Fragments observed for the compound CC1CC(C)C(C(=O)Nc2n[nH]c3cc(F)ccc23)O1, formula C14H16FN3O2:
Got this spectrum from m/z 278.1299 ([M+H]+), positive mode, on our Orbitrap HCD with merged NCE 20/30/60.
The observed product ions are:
43.018:73[C2H3O+] 81.070:3[C6H9+] 99.080:100[C6H11O+] 110.040:6 152.062:57[C7H7FN3+] 278.130:6[C14H17FN3O2+]
